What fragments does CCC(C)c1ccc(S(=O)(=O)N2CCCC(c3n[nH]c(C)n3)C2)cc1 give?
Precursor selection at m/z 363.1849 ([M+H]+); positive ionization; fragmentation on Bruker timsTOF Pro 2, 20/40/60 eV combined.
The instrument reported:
mz,intensity
363.1863,100
165.1139,15
161.1077,3
136.0874,5
133.1016,5
110.0716,29
105.0703,5
91.0547,7
CCS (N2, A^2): 191.7
